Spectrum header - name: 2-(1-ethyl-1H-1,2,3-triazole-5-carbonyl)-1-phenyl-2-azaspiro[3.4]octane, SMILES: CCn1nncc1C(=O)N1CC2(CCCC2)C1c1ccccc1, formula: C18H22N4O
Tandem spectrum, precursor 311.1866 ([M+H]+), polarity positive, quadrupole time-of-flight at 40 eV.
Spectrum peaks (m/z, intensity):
30-100%: 96.020 [C3H2N3O+] 153.078 [C6H9N4O+]
5-30%: 68.013 69.045 91.054 [C7H7+] 97.040 125.046 [C4H5N4O+] 129.070 [C10H9+]
0-5%: 69.008 70.029 81.045 [C4H5N2+] 117.070 [C9H9+] 118.066 [C8H8N+] 141.072 [C11H9+]
CCS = 175.2
